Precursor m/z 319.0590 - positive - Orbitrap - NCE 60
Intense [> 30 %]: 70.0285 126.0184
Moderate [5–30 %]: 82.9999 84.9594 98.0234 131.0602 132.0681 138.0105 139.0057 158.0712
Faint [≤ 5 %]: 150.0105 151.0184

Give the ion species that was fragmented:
[M+H]+
What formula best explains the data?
C14H11ClN4O3
Annotated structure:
COc1cc(C(=O)Nc2cnn(-c3ccccc3Cl)c2)on1
